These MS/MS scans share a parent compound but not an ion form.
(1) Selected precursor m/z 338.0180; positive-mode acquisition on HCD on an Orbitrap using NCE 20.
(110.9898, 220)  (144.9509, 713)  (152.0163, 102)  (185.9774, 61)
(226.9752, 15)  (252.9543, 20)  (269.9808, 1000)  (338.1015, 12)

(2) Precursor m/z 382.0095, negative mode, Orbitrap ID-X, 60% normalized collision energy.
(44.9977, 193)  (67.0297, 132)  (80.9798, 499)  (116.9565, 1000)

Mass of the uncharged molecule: 337.0107 from 338.0180 as [M+H]+; 337.0113 from 382.0095 as [M+HCOO]-.
1. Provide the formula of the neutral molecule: C14H12ClN3OS2
2. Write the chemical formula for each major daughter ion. from the [M+HCOO]- precursor, 116.9565 C4H2ClS-; 80.9798 C4HS-; 67.0297 C3H3N2-
3. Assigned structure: O=C(NCC(c1cccs1)n1cccn1)c1ccc(Cl)s1
